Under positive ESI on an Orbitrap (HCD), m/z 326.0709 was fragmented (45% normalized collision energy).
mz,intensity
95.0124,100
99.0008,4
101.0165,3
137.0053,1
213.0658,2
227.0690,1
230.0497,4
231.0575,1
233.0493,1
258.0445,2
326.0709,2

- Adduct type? [M+H]+
- exact_mass_neutral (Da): 325.0633
- Proposed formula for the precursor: C15H12N5O2S+
- Assign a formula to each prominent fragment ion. 230.0497 C10H8N5S+; 95.0124 C5H3O2+
- What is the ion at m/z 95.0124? C5H3O2+
- Determine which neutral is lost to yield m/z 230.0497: C5H4O2
- Suggest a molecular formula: C15H11N5O2S
- What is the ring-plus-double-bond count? 13
- Structural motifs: amide; benzene ring; furan
- In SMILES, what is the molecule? Cc1nnc2sc(-c3ccc(NC(=O)c4ccco4)cc3)nn12
